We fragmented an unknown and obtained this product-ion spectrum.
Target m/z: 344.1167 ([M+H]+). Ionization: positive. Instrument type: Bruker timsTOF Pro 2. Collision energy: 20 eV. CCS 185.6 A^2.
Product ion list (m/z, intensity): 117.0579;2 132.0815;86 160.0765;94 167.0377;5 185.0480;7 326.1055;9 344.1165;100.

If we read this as [M+H]+, the neutral should be 344.1167 - 1.0073 = 343.1094 Da.
Taking C18H18ClN3O2 from the 70 candidates at 10 ppm (+1.9 ppm error, RDBE 11).
Sub-formulas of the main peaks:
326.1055 C18H17ClN3O+, loss of water (H2O)
185.0480 C8H10ClN2O+, loss of C10H9NO
167.0377 C8H8ClN2+, loss of C10H11NO2
160.0765 C10H10NO+, loss of C8H9ClN2O
132.0815 C9H10N+, loss of C9H9ClN2O2
Substructure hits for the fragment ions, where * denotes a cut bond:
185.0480 *Nc1ccc(NC(C)=O)cc1Cl
160.0765 *C(=O)C1CCCc2cccnc21
132.0815 *C1CCCc2cccnc21
Structure: CC(=O)Nc1ccc(NC(=O)C2CCCc3cccnc32)c(Cl)c1 (C18H18ClN3O2).
